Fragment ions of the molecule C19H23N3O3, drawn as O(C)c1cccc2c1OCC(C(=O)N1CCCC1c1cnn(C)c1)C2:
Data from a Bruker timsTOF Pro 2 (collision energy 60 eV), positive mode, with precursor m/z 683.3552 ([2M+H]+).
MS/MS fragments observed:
70.0649	100	C4H8N+
135.0912	81	C8H11N2+
152.1171	33	C8H14N3+
163.0754	26	C10H11O2+
342.1799	16	C19H24N3O3+
Ion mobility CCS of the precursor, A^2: 250.4
